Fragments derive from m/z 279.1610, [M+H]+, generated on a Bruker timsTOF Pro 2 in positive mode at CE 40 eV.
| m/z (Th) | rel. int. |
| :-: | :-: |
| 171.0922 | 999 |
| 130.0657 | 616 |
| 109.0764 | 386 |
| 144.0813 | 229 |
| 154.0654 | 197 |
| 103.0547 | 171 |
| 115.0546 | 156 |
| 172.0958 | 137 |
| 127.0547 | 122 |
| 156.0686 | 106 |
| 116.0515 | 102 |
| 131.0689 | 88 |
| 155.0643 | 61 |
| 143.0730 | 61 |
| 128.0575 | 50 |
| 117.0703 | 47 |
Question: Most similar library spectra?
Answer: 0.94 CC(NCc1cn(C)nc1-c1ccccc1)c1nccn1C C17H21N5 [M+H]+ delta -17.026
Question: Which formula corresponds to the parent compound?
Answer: C17H18N4
Question: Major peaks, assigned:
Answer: 171.0922 C11H11N2+; 156.0686 C10H8N2+; 154.0654 C11H8N+; 109.0764 C6H9N2+
Question: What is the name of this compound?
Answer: 4-methyl-N-[(1-methyl-3-phenyl-1H-pyrazol-4-yl)methyl]pyridin-3-amine
Question: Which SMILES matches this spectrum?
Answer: c1ccccc1-c1nn(C)cc1CNc1cnccc1C
